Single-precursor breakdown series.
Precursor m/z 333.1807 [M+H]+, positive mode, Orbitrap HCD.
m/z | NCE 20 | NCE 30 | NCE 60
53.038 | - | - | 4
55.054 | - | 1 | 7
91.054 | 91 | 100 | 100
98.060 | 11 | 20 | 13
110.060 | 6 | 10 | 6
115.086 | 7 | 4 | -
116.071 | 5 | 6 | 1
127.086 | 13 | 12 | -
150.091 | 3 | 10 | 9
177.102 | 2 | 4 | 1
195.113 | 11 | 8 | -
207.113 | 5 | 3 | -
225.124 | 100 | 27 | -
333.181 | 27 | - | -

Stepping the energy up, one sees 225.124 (C11H17N2O3+) lose its lead to 91.054 (C7H7+).
FRAGMENTS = 225.124 C11H17N2O3+, 195.113 C10H15N2O2+, 150.091 C9H12NO+, 127.086 C6H11N2O+, 110.060 C6H8NO+, 98.060 C5H8NO+, 91.054 C7H7+
FORMULA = C18H24N2O4
SMILES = NC(=O)CC1CN(C(=O)C2(OCc3ccccc3)CCOCC2)C1
